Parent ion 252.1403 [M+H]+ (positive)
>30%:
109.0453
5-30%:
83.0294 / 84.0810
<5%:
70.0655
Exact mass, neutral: 251.1322
Deduce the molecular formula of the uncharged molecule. C14H18FNO2
Peaks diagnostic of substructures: 109.0453 = fluorobenzyl
Rings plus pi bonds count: 6
Which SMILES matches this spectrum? O=C(O)CCCN(Cc1cccc(F)c1)C1CC1
Instrument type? Bruker timsTOF Pro 2
Collision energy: 40 eV
CCS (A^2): 152.5
